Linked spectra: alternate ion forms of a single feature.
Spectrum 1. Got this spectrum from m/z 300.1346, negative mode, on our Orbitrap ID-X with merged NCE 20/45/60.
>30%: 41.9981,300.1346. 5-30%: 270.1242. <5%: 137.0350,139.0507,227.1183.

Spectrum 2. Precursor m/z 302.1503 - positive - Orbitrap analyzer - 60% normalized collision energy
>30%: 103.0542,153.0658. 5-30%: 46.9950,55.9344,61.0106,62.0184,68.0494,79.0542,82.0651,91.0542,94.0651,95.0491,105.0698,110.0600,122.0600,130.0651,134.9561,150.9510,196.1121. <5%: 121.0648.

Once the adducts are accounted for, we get 301.1419 from 300.1346 as [M-H]-; 301.1430 from 302.1503 as [M+H]+.
1. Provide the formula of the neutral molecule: C16H19N3O3
2. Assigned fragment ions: from the [M+H]+ precursor, 153.0658 C7H9N2O2+, 110.0600 C6H8NO+, 103.0542 C8H7+, 79.0542 C6H7+, 68.0494 C4H6N+
3. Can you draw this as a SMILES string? O=c1cc(C2CCN(CC(O)c3ccccc3)C2)[nH]c(=O)[nH]1
